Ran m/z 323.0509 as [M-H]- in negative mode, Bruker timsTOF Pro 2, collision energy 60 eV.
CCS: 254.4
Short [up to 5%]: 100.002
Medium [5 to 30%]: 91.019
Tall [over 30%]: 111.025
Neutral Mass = 324.0580
Candidate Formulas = C14H13FN2O4S (+0.5 ppm), C15H17O4PS (-1.0 ppm), C17H10ClFN4 (+1.2 ppm), C15H9FN6S (-3.6 ppm); 94 CHNOPSFCl formulas within 10 ppm
Formula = C14H13FN2O4S
Fragments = 111.025 C6H4FO-, 91.019 C6H3O-
Smiles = Cc1nc(COc2ccc(F)cc2)sc1C(=O)NCC(=O)O
Name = 2-({2-[(4-fluorophenoxy)methyl]-4-methyl-1,3-thiazol-5-yl}formamido)acetic acid
